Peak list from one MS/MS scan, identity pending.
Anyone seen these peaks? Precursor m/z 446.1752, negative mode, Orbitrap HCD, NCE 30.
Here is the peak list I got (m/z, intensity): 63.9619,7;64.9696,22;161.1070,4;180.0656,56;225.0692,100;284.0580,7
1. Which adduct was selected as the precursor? [M-H]-
2. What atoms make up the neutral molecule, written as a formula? C22H29N3O5S
3. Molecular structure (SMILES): COc1cc(OC)cc(C(=O)NCCCS(=O)(=O)N2CCN(c3ccccc3)CC2)c1
